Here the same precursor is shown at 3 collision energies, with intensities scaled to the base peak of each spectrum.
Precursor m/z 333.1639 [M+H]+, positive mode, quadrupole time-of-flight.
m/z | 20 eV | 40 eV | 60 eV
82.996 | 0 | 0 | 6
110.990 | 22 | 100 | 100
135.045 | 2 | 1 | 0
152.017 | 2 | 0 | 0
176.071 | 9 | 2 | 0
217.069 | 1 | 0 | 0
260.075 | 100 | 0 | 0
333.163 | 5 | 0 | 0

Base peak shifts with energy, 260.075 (C14H14NO2S+) first, then 110.990 (C5H3OS+) at the top of the ramp.
formula	C18H24N2O2S
smiles	CCN(CC)C(CNC(=O)c1cccs1)c1cccc(OC)c1
